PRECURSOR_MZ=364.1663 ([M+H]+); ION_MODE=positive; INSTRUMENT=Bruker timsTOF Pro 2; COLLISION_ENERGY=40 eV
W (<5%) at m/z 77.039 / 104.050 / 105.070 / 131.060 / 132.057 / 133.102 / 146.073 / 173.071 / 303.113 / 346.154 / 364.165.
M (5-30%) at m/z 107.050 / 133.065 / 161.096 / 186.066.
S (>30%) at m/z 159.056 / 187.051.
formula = C21H21N3O3
smiles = Cn1nc(C(=O)N2CCCCC2c2cccc(O)c2)c(=O)c2ccccc21
